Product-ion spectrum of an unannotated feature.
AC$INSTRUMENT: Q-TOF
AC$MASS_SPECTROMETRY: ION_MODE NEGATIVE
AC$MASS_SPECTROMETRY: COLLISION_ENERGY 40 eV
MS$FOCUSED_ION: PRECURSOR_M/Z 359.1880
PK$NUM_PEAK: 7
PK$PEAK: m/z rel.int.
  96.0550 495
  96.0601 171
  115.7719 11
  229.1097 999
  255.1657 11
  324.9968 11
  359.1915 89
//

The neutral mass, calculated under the [M-H]- assumption, is 359.1880 + 1.0073 = 360.1953 Da.
Candidates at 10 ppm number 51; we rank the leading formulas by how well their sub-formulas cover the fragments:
C22H24N4O +0.7 ppm, 99%
C9H23F3N10O2 -1.3 ppm, 99%
C19H25FN4O2 -2.4 ppm, 99%
Equal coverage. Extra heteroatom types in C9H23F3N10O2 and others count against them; C22H24N4O stands (+0.7 ppm, RDBE 13).
Formulas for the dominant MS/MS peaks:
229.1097 C12H13N4O-, loss of C10H10
96.0550 C4H6N3-, loss of C18H17NO
Annotation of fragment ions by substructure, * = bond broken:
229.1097 *n1ncc(C)c1NC(=O)CCc1cccnc1
96.0550 *Nc1c(C)cnn1*
These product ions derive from C1Cc2ccccc2C(n2ncc(C)c2NC(=O)CCc2cccnc2)C1, molecular formula C22H24N4O.
